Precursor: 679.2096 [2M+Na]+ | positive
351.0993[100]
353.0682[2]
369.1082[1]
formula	C14H20N2O5S
instrument	Bruker timsTOF Pro 2
collision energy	stepped 20/40/60 eV
ccs	254.6
